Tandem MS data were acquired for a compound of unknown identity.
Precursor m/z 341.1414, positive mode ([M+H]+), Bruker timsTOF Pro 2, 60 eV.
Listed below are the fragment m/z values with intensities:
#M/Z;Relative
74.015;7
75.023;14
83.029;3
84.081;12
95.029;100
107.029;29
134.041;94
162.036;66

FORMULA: C18H17FN4O2
SMILES: c1cnn(C2CCCN(C(=O)c3cc(-c4cccc(F)c4)no3)C2)c1
NAME: 1-[3-(3-fluorophenyl)-1,2-oxazole-5-carbonyl]-3-(1H-pyrazol-1-yl)piperidine
